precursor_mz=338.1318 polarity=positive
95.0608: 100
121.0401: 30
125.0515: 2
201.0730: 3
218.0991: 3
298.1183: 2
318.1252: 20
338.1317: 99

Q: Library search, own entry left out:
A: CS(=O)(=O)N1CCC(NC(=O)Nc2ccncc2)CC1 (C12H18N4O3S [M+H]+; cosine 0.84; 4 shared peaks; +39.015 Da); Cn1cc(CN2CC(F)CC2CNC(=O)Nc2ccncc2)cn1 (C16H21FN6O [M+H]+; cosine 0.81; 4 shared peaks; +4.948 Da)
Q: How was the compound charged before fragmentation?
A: [M+H]+
Q: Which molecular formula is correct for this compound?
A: C16H17F2N3O3
Q: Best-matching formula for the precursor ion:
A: C16H18F2N3O3+
Q: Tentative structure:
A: COc1ccc(CCNC(=O)Nc2ccncc2)cc1OC(F)F
Q: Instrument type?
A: Bruker timsTOF Pro 2
Q: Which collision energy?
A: 20 eV
Q: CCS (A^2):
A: 174.1
